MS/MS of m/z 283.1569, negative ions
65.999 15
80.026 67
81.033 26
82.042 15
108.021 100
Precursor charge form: [M-H]-
Deduce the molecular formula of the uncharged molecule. C16H20N4O
Assigned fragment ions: 108.021 C4H2N3O-; 81.033 C5H5O-; 80.026 C3H2N3-
Structure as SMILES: Cc1ccc(C2CCCN2C(=O)Cc2nc[nH]n2)cc1C
Molecule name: 1-[2-(3,4-dimethylphenyl)pyrrolidin-1-yl]-2-(1H-1,2,4-triazol-3-yl)ethan-1-one
MS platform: Bruker timsTOF Pro 2
Energy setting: 60 eV
Collision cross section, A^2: 173.8
